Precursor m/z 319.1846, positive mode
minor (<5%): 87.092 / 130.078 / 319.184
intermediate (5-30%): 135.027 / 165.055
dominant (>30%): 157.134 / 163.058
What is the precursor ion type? [M+H]+
Exact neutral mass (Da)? 318.1766
Formula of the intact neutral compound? C18H26N2OS
Which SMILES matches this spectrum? CC(C)C(=O)N1CCC(NC2CCCSc3ccccc32)C1
Instrument: Bruker timsTOF Pro 2
Which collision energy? 20 eV
CCS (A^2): 174.4
